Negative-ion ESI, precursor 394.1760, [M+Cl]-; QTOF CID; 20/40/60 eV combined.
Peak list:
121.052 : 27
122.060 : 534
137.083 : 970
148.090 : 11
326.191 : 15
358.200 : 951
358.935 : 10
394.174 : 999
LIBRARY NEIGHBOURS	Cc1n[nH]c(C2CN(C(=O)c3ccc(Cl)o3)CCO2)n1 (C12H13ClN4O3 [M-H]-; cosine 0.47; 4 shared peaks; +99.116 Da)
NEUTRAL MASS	359.2070
CANDIDATE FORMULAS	C17H25N7O2 (-1.0 ppm), C11H30ClN7O4 (+5.1 ppm), C16H32ClF2NO3 (+7.6 ppm), C12H31FN5O4P (-8.8 ppm), C12H31ClFN7S (+8.8 ppm); 35 CHNOPSFCl formulas within 10 ppm
FORMULA	C17H25N7O2
SMILES	CCn1cc(C2OCCCC2NC(=O)Nc2cnc(N(C)C)nc2)cn1
NAME	1-[2-(dimethylamino)pyrimidin-5-yl]-3-[(2R,3S)-2-(1-ethyl-1H-pyrazol-4-yl)oxan-3-yl]urea
